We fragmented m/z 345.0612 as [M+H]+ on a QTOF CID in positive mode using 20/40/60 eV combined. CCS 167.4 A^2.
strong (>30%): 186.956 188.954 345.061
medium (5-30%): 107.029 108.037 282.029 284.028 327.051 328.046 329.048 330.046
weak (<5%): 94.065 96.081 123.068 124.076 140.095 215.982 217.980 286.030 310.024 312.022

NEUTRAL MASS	344.0536
PRECURSOR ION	C14H19BrFN2O2+
FORMULA	C14H18BrFN2O2
RDBE	6
GROUPS	amide; alcohol; tertiary amine; benzene ring; piperidine; aryl fluoride; aryl bromide
SMILES	C1CCC(O)(CC(N)=O)CN1Cc1ccc(Br)cc1F
